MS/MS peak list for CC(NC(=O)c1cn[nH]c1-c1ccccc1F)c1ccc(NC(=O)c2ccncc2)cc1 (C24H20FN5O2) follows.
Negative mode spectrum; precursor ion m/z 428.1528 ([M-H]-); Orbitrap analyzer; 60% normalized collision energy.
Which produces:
{"peak_list": {"41.9981": [10, "CNO-"], "65.0140": [2, "C3HN2-"], "65.9980": 5, "117.0454": 2, "118.0658": [3, "C8H8N-"], "141.0452": [3, "C9H5N2-"], "144.0448": [4, "C9H6NO-"], "156.0448": [24, "C10H6NO-"], "161.0516": [3, "C9H6FN2-"], "184.0509": [100, "C10H6N3O-"], "223.0870": [18, "C14H11N2O-"]}}
